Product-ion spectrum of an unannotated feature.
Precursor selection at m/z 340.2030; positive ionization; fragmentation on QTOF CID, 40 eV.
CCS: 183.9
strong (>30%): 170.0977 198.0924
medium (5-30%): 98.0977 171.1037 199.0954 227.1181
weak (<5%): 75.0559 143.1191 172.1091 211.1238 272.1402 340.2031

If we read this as [M+H]+, the neutral should be 340.2030 - 1.0073 = 339.1957 Da.
My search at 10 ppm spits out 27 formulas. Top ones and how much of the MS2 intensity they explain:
C11H27FN7O2P +2.8 ppm, 92%
C20H25N3O2 +3.1 ppm, 96%
C10H23F2N9O2 +4.3 ppm, 93%
C15H23F2N7 -7.6 ppm, 87%
Coverage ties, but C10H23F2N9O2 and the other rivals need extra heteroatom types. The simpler C20H25N3O2 is right (+3.1 ppm; RDBE 10).
Fragment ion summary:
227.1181 C14H15N2O+, loss of C6H11NO
198.0924 C13H12NO+, loss of C7H14N2O
170.0977 C12H12N+, loss of C8H14N2O2
143.1191 C7H15N2O+, loss of C13H11NO
98.0977 C6H12N+, loss of C14H14N2O2
In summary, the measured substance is Cc1nc2ccccc2c(C)c1CC(=O)N(CC(N)=O)C1CCCC1, of composition C20H25N3O2.
